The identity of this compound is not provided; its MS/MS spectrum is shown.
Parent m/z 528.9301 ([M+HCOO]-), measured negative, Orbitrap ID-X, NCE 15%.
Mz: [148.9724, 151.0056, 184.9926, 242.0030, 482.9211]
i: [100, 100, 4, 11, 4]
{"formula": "C18H14BrClN2O3S2", "smiles": "C1C2C(CS1(=O)=O)SC(=NC(=O)c1ccc(Br)cc1)N2c1ccc(Cl)cc1"}
